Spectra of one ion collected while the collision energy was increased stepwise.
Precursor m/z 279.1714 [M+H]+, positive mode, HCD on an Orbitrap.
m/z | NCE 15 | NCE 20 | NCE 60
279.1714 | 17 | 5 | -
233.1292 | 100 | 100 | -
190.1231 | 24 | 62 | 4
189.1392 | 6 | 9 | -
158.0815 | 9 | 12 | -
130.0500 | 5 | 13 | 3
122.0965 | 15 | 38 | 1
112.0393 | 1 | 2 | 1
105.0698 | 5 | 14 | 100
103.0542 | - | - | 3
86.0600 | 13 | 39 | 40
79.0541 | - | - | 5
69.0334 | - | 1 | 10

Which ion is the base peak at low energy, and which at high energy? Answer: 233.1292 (C13H17N2O2+) and 105.0698 (C8H9+), respectively.
FRAGMENTS: 233.1292 C13H17N2O2+, 190.1231 C12H16NO+, 158.0815 C7H12NO3+, 130.0500 C5H8NO3+, 122.0965 C8H12N+, 105.0698 C8H9+, 86.0600 C4H8NO+, 69.0334 C4H5O+
FORMULA: C15H22N2O3
CLASS: Amino acids, peptides, and analogues
SMILES: CCOC(=O)NCCCC(=O)NCCc1ccccc1
NAME: santacruzamate A
